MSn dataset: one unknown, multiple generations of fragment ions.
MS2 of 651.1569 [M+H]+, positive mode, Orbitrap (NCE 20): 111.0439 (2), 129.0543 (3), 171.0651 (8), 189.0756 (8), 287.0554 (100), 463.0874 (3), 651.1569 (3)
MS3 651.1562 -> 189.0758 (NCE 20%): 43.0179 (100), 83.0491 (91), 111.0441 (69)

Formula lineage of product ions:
C29H31O17+ -(C21H18O12)-> C8H13O5+
Molecular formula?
C29H30O17
Any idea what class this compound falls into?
Flavonoids / Flavonoid glycosides
Which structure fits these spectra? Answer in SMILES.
CC(=O)OC1C(O)C(C)OC(OC2C(Oc3cc(O)c4c(=O)cc(-c5ccc(O)c(O)c5)oc4c3)OC(C(=O)O)C(O)C2O)C1O
